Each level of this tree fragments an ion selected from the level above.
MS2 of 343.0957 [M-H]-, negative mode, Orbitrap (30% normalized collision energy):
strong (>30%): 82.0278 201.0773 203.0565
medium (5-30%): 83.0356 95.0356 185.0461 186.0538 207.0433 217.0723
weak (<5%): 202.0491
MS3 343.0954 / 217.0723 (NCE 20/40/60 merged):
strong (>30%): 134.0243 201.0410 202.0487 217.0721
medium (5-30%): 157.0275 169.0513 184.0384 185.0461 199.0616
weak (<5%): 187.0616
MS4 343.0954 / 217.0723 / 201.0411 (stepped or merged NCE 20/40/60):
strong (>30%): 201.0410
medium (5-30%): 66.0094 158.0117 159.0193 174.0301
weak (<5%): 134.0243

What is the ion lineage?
C17H16ClN4O2-, minus C7H7Cl gives C10H9N4O2-, minus CH4 gives C9H5N4O2-
formula	C17H17ClN4O2
smiles	COc1cccc(CNc2ncn[nH]2)c1OCc1ccc(Cl)cc1
